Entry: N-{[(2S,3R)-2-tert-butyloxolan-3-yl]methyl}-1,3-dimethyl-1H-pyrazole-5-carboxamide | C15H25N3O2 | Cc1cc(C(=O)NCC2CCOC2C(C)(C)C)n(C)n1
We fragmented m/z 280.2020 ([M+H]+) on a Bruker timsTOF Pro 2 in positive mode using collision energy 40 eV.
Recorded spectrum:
Peak m/z	Rel. Int. %	annotation
81.070	3	C6H9+
97.077	18	C5H9N2+
109.077	3
123.056	100	C6H7N2O+
140.082	3	C6H10N3O+
152.083	17	C7H10N3O+
CCS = 174.6
